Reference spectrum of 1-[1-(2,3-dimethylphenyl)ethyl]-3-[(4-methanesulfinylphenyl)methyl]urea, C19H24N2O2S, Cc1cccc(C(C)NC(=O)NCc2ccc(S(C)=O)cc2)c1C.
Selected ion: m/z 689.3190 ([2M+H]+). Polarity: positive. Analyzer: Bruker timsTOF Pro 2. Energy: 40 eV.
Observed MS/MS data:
133.102 41
196.043 24
213.070 100
239.085 17
